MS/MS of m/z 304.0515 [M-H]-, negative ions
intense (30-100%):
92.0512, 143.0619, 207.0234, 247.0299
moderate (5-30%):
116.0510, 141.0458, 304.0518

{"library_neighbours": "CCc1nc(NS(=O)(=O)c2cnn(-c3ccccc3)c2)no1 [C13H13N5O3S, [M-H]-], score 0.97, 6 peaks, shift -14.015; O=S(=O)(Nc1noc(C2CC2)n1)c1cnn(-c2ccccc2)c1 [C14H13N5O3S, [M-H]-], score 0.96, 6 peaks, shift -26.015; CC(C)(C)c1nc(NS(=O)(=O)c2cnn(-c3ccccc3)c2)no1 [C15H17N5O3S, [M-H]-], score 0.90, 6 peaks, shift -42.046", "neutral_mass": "305.0583", "candidate_formulas": "C12H11N5O3S (+1.7 ppm), C9H18ClFNO5P (-2.4 ppm), C7H18Cl2N5O2P (+4.1 ppm); 61 CHNOPSFCl formulas within 10 ppm", "formula": "C12H11N5O3S", "precursor_ion": "C12H10N5O3S-", "fragments": "207.0234 C9H7N2O2S-, 143.0619 C9H7N2-, 141.0458 C9H5N2-", "smiles": "c1cccc(-n2cc(S(=O)(=O)Nc3noc(C)n3)cn2)c1", "instrument": "Bruker timsTOF Pro 2", "collision_energy": "20/40/60 eV combined", "ccs": "171.3"}
